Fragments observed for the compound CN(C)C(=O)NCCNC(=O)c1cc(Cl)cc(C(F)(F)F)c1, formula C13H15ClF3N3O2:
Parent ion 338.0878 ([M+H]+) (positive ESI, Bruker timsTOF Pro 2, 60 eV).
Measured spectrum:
	178.988=999
	206.984=295
	72.045=89
	144.019=42
	205.998=20
